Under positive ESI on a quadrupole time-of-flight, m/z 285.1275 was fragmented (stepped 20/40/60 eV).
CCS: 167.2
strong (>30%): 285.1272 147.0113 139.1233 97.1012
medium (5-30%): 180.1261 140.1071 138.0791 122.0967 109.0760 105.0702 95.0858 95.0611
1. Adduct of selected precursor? [M+H]+
2. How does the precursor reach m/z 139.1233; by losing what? C5H6O3S
3. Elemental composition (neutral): C13H20N2O3S
4. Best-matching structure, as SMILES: CC1CCCC(c2noc(CS(=O)(=O)C3CC3)n2)C1
